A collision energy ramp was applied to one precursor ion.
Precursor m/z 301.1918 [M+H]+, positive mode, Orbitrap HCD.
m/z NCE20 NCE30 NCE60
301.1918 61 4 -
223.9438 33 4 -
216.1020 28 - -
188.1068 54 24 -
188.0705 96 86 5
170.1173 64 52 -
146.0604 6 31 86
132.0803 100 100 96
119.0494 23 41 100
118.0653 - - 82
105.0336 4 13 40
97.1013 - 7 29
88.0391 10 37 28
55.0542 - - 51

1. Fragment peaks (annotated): 216.1020 C13H14NO2+; 188.0705 C11H10NO2+; 170.1173 C9H16NO2+; 132.0803 C9H10N+; 118.0653 C8H8N+; 97.1013 C7H13+; 88.0391 C3H6NO2+; 55.0542 C4H7+
2. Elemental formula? C18H24N2O2
3. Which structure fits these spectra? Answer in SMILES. O=C(O)C(Cc1c[nH]c2ccccc12)NCC1CCCCC1
4. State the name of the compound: N-(cyclohexylmethyl)tryptophan
